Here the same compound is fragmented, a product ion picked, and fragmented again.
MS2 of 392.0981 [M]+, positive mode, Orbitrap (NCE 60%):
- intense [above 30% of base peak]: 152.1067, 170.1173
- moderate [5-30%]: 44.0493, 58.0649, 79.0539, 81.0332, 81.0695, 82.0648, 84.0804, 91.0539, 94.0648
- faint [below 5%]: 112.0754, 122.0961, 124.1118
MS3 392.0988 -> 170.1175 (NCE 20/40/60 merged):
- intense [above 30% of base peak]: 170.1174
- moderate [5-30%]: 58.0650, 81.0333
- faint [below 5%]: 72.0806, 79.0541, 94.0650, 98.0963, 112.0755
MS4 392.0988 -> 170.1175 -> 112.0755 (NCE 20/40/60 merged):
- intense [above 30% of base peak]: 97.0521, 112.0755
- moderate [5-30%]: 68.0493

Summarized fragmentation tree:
C19H22NO4S2+ -(C10H6O2S2)-> C9H16NO2+ -(C3H6O)-> C6H10NO+
{"formula": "C19H22NO4S2+", "class": "Oxazinanes / Morpholines", "name": "Tiotropium", "smiles": "C[N+]1(C)C2CC(OC(=O)C(O)(c3cccs3)c3cccs3)CC1C1OC12"}
